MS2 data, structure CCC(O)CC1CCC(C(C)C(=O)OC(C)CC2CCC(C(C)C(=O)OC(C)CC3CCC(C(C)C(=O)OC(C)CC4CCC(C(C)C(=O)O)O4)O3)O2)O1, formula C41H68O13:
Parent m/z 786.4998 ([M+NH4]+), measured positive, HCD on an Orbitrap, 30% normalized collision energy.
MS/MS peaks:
93.0703 [3] C7H9+; 111.0809 [8] C7H11O+; 121.1017 [8] C9H13+; 125.0966 [5] C8H13O+; 143.0710 [20] C7H11O3+; 149.0968 [3] C10H13O+; 167.1074 [63] C10H15O2+; 181.1233 [24] C11H17O2+; 183.1026 [2] C10H15O3+; 185.1181 [100] C10H17O3+; 199.1339 [28] C11H19O3+; 203.1290 [12] C10H19O4+; 217.1448 [3] C11H21O4+; 351.2183 [3] C20H31O5+; 369.2290 [9] C20H33O6+; 383.2450 [3] C21H35O6+
